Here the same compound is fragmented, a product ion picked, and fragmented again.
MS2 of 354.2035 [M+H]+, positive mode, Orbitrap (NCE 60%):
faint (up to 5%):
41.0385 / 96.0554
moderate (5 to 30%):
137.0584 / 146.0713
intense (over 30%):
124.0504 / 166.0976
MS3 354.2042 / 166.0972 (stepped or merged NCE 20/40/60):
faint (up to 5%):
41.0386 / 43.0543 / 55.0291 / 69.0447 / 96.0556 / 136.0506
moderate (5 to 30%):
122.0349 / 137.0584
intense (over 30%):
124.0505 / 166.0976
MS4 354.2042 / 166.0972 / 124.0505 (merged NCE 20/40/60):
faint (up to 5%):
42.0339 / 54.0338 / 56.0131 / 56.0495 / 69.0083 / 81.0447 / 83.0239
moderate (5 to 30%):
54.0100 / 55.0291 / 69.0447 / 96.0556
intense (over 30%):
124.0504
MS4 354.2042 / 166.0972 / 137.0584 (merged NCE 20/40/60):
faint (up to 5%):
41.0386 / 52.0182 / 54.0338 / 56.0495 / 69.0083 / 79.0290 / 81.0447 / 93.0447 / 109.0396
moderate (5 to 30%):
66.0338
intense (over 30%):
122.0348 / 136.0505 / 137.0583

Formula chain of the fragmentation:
C18H24N7O+, minus C10H12N4 gives C8H12N3O+, minus C3H6 gives C5H6N3O+
C18H24N7O+, minus C10H12N4 gives C8H12N3O+, minus C2H5 gives C6H7N3O+
- State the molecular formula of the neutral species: C18H23N7O
- What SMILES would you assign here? CCCc1cc(NC(=O)N2CCN(c3ccc(C#N)cn3)CC2)n(C)n1
